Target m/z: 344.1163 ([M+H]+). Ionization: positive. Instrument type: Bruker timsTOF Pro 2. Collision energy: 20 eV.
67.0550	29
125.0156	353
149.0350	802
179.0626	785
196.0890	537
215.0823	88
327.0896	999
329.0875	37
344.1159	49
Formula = C18H18ClN3O2
Diagnostic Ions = 125.0156 = chlorobenzyl
Smiles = c1(Cl)ccc(C2(CNC(=O)c3cccnc3C(N)=O)CCC2)cc1
